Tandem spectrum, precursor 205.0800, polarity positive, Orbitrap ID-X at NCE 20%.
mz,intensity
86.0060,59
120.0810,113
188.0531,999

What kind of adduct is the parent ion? [M+H]+. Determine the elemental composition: C11H12N2S. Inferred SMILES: NC(Cc1ccccc1)c1nccs1.
